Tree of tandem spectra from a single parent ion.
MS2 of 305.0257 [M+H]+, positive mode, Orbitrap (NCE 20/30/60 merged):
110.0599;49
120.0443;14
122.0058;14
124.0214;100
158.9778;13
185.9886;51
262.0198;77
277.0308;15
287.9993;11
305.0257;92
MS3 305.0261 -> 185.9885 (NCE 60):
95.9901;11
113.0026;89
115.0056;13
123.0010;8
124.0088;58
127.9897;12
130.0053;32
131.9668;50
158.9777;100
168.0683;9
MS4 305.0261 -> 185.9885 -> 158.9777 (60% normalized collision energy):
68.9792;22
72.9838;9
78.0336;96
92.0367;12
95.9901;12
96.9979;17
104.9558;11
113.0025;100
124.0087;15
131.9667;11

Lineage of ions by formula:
C13H10ClN4OS+ -(C7H5NO)-> C6H5ClN3S+ -(CHN)-> C5H4ClN2S+
1. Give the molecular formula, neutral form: C13H9ClN4OS
2. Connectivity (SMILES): O=c1nc(SCc2ccccn2)nc2ccc(Cl)cn12
